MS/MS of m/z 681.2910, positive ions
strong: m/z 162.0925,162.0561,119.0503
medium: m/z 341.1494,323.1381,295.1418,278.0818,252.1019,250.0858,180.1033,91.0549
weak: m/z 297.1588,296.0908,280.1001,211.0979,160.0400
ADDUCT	[2M+H]+
FORMULA	C19H20N2O4
FRAGMENTS	323.1381 C19H19N2O3+; 250.0858 C16H12NO2+; 162.0925 C10H12NO+; 162.0561 C9H8NO2+; 119.0503 C8H7O+
SMILES	c1(C(=O)N(C)C)cccc(COC(=O)c2cc3c([nH]c2=O)CCC3)c1
INSTRUMENT	Bruker timsTOF Pro 2
COLLISION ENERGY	60 eV
CCS	258.9
